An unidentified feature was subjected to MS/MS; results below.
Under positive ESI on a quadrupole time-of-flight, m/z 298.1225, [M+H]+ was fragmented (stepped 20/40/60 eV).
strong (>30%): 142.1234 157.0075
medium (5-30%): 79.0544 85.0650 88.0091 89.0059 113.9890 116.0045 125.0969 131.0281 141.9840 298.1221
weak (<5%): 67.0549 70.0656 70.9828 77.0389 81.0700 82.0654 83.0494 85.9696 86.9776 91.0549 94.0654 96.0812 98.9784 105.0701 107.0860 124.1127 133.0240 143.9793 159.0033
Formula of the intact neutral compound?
C13H19N3O3S
Tentative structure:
COc1cnc(NC(=O)NC2(C3CCCCO3)CC2)s1
